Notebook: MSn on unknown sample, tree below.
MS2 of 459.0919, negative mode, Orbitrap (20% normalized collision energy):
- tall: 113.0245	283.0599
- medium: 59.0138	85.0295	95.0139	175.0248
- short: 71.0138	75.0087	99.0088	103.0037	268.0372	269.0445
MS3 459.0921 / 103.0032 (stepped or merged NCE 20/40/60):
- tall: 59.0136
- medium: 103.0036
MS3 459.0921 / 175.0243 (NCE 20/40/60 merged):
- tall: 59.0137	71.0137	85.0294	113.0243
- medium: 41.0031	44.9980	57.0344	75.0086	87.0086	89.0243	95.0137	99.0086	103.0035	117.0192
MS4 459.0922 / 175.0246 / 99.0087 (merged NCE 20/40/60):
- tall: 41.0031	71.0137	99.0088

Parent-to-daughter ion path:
C22H19O11-, minus C19H16O7 gives C3H3O4-
C22H19O11-, minus C16H12O5 gives C6H7O6-, minus C2H4O3 gives C4H3O3-
Adduct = [M-H]-
Formula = C22H20O11
Smiles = c1(OC2OC(C(=O)O)C(O)C(O)C2O)cc(O)c2c(=O)cc(-c3ccccc3)oc2c1OC
Name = Wogonoside
Main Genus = Scutellaria
